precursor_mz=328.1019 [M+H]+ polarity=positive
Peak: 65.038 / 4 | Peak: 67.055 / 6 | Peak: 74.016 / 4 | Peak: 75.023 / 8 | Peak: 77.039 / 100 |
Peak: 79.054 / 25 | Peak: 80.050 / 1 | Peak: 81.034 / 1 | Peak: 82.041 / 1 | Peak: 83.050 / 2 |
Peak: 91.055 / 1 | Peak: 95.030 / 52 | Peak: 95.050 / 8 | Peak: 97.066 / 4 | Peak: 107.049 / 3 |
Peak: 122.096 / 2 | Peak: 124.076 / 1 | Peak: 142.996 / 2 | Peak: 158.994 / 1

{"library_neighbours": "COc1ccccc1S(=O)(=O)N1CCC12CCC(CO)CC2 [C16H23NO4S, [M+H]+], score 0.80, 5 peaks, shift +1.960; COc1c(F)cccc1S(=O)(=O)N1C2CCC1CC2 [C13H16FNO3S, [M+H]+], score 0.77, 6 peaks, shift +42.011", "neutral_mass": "327.0941", "candidate_formulas": "C15H16ClF2N3O (-1.1 ppm), C15H18FNO4S (+1.7 ppm), C10H18F5NO3S (+5.7 ppm); 61 CHNOPSFCl formulas within 10 ppm", "formula": "C15H18FNO4S", "fragments": "95.030 C6H4F+, 79.054 C6H7+, 77.039 C6H5+, 75.023 C6H3+, 67.055 C5H7+", "diagnostic_ions": "77.039 = phenyl", "groups": "amide, sulfone, benzene ring, aryl fluoride", "smiles": "O=C(NCCS(=O)(=O)c1ccc(F)cc1)C1CC12CCOC2", "instrument": "Bruker timsTOF Pro 2", "collision_energy": "60 eV", "ccs": "175.2"}
